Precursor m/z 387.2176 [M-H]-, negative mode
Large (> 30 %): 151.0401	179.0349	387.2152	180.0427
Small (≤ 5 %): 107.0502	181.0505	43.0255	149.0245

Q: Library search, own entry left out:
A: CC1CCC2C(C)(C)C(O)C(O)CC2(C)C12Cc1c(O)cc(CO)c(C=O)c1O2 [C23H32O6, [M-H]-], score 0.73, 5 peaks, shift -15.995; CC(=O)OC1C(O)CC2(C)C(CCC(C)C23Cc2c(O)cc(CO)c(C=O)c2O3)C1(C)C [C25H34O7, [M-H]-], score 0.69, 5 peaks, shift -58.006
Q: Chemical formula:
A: C23H32O5
Q: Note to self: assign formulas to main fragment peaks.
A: 180.0427 C9H8O4-, 179.0349 C9H7O4-, 151.0401 C8H7O3-, 107.0502 C7H7O-
Q: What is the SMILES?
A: CC1CCC2C(=CCC(O)C2(C)C)C1(C)Cc1c(O)cc(CO)c(C=O)c1O
Q: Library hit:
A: Myrothecisin D
Q: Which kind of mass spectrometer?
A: Orbitrap ID-X
Q: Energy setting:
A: NCE 20/45/60 merged
